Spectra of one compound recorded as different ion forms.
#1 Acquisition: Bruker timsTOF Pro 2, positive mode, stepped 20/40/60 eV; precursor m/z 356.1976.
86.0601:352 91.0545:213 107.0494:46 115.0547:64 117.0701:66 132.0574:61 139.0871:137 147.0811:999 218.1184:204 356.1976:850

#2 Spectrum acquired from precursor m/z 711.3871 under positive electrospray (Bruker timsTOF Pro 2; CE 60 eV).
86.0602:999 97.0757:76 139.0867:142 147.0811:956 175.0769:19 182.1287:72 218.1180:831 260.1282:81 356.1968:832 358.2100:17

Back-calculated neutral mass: 355.1903 from 356.1976 as [M+H]+; 355.1899 from 711.3871 as [2M+H]+.
FORMULA	C20H25N3O3
FRAGMENTS	from the [M+H]+ precursor, 218.1184 C13H16NO2+, 147.0811 C10H11O+, 139.0871 C7H11N2O+, 91.0545 C7H7+, 86.0601 C4H8NO+
SMILES	COc1ccc2c(c1)C(C(=O)N1CCOCC1c1c(C)n[nH]c1C)CC2
